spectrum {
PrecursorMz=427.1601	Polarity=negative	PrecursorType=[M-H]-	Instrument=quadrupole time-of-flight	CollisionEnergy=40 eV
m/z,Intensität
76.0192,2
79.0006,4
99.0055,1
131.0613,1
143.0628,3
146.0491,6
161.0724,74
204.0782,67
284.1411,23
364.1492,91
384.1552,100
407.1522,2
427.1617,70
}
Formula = C19H23F3N4O4
Precursor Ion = C19H22F3N4O4-
Groups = amide, pyridine, pyrimidine, trifluoromethyl
Smiles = CCCn1c(=O)[nH]c(=O)c2cc(C(=O)NC3CCCC(OCC(F)(F)F)C3)cnc21
